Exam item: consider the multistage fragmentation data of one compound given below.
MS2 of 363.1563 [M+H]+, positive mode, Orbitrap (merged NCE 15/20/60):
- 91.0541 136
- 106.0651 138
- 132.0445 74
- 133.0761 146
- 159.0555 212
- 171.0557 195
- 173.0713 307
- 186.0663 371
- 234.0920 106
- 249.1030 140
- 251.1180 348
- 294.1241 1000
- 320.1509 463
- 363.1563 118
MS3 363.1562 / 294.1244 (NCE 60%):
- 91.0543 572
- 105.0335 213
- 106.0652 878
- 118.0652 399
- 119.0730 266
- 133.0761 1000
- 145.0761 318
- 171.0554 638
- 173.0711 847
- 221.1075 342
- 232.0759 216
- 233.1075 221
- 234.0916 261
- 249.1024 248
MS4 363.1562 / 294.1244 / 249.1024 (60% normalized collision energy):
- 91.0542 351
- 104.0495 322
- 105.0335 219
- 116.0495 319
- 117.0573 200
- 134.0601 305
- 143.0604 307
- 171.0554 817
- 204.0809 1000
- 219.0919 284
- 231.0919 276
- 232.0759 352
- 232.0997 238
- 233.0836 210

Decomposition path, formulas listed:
C19H19N6O2+, minus C2H3N3 gives C17H16N3O2+, minus CH3NO gives C16H13N2O+
- what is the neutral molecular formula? C19H18N6O2
- Inferred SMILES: NC(=O)N1CCc2cc(NC(=O)c3ccccc3Cn3cncn3)ccc21
